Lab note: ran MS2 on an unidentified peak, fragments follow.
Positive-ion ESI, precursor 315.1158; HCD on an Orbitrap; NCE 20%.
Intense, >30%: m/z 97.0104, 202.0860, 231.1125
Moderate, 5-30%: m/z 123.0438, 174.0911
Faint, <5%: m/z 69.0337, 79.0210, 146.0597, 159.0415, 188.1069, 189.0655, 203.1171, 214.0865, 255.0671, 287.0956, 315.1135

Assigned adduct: [M+H]+. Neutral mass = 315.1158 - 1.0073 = 314.1085 Da.
Note: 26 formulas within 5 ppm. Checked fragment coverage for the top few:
C17H18N2O2S -1.2 ppm, 98%
C8H20FN6O2PS -1.5 ppm, 98%
C9H20ClFN6OS -2.1 ppm, 96%
C14H16F2N2O4 +2.3 ppm, 64%
C14H19FN2O3S -4.8 ppm, 98%
Fragment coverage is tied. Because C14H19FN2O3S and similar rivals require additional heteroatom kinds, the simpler C17H18N2O2S is chosen (-1.2 ppm; RDBE 10).
The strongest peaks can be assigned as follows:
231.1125 C13H15N2O2+, loss of C4H4S
202.0860 C12H12NO2+, loss of C5H7NS
174.0911 C11H12NO+, loss of C6H7NOS
97.0104 C5H5S+, loss of C12H14N2O2
Cleavage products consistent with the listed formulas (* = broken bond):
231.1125 *CNC(=O)Cc1ccc(NC(=O)C2CC2)cc1
202.0860 *C(=O)Cc1ccc(NC(=O)C2CC2)cc1
174.0911 *Cc1ccc(NC(=O)C2CC2)cc1
97.0104 *Cc1cccs1
The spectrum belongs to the C17H18N2O2S compound O=C(Cc1ccc(NC(=O)C2CC2)cc1)NCc1cccs1.
Isomers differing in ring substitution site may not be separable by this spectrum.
